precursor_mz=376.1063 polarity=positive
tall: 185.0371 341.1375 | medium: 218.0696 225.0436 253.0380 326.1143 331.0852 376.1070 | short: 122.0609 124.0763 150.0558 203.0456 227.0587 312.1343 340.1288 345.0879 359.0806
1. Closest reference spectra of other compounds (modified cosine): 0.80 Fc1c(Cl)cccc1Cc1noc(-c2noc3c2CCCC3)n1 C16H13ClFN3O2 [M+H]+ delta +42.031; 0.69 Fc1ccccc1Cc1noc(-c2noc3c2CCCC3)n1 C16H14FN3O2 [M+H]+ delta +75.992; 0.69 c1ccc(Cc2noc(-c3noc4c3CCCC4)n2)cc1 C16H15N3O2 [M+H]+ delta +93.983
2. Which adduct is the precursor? [M+H]+
3. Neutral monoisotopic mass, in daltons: 375.0986
4. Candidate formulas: C18H18ClN3O4 (+1.2 ppm), C12H10F5N9 (+2.9 ppm), C19H21NO3S2 (+7.3 ppm); 127 CHNOPSFCl formulas within 10 ppm
5. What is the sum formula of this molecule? C18H18ClN3O4
6. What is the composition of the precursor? C18H19ClN3O4+
7. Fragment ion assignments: 341.1375 C18H19N3O4+; 326.1143 C17H16N3O4+; 253.0380 C11H10ClN2O3+; 227.0587 C10H12ClN2O2+; 185.0371 C9H10ClO2+
8. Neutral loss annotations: Cl (a chlorine radical) to 341.1375
9. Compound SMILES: COc1ccc(Cc2noc(-c3noc4c3CCCC4)n2)c(Cl)c1OC
10. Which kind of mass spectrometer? Bruker timsTOF Pro 2
11. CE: 20 eV
12. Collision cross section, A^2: 188.3
